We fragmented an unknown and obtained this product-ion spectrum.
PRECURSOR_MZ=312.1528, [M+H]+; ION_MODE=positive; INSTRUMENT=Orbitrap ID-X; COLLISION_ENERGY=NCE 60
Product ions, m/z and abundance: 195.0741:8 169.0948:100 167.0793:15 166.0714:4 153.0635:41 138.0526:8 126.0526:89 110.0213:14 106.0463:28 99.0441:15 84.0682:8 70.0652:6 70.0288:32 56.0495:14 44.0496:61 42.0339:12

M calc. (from [M+H]+): 312.1528 - 1.0073 = 311.1455 Da
Mass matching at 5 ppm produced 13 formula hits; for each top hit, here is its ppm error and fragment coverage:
C10H17N9O3 +0.3 ppm, 94%
C12H20F3N3O3 -0.5 ppm, 100%
C8H19F2N9S +1.0 ppm, 70%
A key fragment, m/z 106.0463, matches C4H6F2N+ derived from C12H20F3N3O3 and has no counterpart in C10H17N9O3.
Fragments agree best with C12H20F3N3O3, which has 3 rings plus double bonds and a -0.5 ppm error.
Top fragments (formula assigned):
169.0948 C6H12F3N2+, loss of C6H9NO3
153.0635 C5H8F3N2+, loss of C7H13NO3
126.0526 C4H7F3N+, loss of C8H14N2O3
106.0463 C4H6F2N+, loss of C8H15FN2O3
99.0441 C5H7O2+, loss of C7H14F3N3O
70.0288 C3H4NO+, loss of C9H17F3N2O2
44.0496 C2H6N+, loss of C10H15F3N2O3
Portions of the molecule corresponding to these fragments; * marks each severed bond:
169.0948 *N1CCN(CC(F)(F)F)CC1
99.0441 *CC1COCCO1
Identified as O=C(NCC1COCCO1)N1CCN(CC(F)(F)F)CC1 (molecular formula C12H20F3N3O3).
The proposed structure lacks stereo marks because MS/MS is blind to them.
